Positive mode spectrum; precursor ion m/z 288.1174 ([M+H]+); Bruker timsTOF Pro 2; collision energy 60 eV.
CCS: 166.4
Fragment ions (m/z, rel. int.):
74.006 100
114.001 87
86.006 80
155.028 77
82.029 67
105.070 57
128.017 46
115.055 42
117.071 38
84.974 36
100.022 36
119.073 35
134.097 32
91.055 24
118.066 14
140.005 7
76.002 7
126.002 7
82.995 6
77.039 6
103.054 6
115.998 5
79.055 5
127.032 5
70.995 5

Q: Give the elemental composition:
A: C15H17N3OS
Q: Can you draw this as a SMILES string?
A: CNc1snc(C)c1C(=O)N1CCc2ccccc2C1
